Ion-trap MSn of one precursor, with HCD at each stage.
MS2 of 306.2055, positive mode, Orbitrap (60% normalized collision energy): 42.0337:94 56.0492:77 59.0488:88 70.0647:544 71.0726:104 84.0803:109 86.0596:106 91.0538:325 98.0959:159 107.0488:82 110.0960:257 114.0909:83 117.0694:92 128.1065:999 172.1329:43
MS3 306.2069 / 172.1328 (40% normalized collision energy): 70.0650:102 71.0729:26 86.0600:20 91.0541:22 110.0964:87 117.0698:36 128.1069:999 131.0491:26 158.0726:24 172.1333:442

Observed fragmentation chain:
C18H28NO3+, minus C9H10O gives C9H18NO2+
adduct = [M+H]+
formula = C18H27NO3
smiles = C(C=C)c1ccccc1OCC(O)CN1CC(C)OC(C)C1
